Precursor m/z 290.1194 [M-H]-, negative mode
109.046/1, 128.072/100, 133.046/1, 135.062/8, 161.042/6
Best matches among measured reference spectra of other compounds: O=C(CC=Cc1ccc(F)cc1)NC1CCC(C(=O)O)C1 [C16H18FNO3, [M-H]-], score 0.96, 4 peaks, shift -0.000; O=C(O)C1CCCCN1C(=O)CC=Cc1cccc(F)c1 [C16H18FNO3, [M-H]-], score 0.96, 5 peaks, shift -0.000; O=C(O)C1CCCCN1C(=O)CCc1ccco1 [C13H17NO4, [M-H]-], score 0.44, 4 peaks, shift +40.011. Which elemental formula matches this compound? C16H18FNO3. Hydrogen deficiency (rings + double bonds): 8. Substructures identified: carboxylic acid; amide; benzene ring; piperidine; aryl fluoride. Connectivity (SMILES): O=C(O)C1CCN(C(=O)CC=Cc2cccc(F)c2)CC1. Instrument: Bruker timsTOF Pro 2. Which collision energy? 40 eV. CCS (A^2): 189.8.
